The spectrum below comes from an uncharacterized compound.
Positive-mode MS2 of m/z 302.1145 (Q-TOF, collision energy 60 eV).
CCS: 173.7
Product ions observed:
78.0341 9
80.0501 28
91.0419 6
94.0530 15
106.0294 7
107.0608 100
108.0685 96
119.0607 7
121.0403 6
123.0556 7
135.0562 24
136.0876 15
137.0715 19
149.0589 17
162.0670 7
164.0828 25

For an [M+H]+ ion, the uncharged species has mass 302.1145 - 1.0073 = 301.1072 Da.
A 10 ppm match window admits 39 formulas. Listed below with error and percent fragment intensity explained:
C12H16FN3O5 -0.6 ppm, 100%
C15H15N3O4 +3.2 ppm, 100%
C15H16ClN5 -7.3 ppm, 100%
Fragment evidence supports C15H15N3O4 and C15H16ClN5 equally; accepted formula C15H15N3O4 at +3.2 ppm with RDBE 10.
The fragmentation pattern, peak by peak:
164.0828 C8H10N3O+, loss of C7H6O3
137.0715 C7H9N2O+, loss of C8H7NO3
136.0876 C7H10N3+, loss of C8H6O4
135.0562 C7H7N2O+, loss of C8H9NO3
108.0685 C6H8N2+, loss of C9H8NO4
107.0608 C6H7N2+, loss of C9H9NO4
80.0501 C5H6N+, loss of C10H10N2O4
Conclusion: 5-[6-(methylamino)pyridine-3-carbonyl]-4H,5H,6H,7H-furo[3,2-c]pyridine-4-carboxylic acid, C15H15N3O4, C(=O)(O)C1c2ccoc2CCN1C(=O)c1ccc(NC)nc1.
This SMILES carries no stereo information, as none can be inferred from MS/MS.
